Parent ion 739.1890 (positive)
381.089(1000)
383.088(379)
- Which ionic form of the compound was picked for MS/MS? [2M+Na]+
- What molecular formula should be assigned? C18H16ClFN4O
- Annotate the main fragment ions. 381.089 C18H16ClFN4NaO+
- Instrument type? Bruker timsTOF Pro 2
- Which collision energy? 20/40/60 eV combined
- CCS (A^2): 250.6
